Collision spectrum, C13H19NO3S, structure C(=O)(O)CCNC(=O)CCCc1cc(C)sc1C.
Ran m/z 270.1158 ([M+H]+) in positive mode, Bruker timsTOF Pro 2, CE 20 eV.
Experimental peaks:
181.0691 (100), 252.1062 (10), 153.0741 (6), 90.0560 (4), 125.0430 (3), 163.0587 (3)
Collision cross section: 158.1
